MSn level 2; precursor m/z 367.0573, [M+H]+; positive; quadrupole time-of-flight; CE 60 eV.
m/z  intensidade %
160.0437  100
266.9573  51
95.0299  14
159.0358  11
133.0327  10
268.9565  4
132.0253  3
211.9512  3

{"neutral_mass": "366.0492", "formula": "C15H16BrFN4O", "rdbe": "9", "smiles": "NC1CCN(C(=O)c2nn(-c3ccc(F)cc3)cc2Br)CC1"}
